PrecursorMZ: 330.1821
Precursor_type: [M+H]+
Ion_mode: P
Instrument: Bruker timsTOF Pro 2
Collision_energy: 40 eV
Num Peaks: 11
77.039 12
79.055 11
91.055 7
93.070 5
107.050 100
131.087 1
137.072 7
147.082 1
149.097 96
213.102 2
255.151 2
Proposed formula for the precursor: C18H24N3O3+
Peak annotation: 149.097 C10H13O+; 107.050 C7H7O+; 91.055 C7H7+; 79.055 C6H7+; 77.039 C6H5+
Annotation, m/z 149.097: C10H13O+
Write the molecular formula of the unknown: C18H23N3O3
How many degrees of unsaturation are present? 9
Annotation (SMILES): CCCOc1cccc(CNC(=O)Cn2cc3c(n2)CCOC3)c1
